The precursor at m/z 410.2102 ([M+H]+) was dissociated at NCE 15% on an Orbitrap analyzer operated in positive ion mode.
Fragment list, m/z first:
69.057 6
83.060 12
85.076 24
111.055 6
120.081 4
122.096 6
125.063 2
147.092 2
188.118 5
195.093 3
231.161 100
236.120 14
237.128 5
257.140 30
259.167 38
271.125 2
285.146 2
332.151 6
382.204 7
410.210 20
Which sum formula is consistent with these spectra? C21H24FN7O. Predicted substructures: urea, benzene ring, piperazine, aryl fluoride. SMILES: CCc1cccc(-n2nnnc2N2CCN(C(=O)Nc3ccc(C)c(F)c3)CC2)c1. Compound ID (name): 4-[1-(3-ETHYLPHENYL)-1H-1,2,3,4-TETRAZOL-5-YL]-N-(3-FLUORO-4-METHYLPHENYL)PIPERAZINE-1-CARBOXAMIDE.
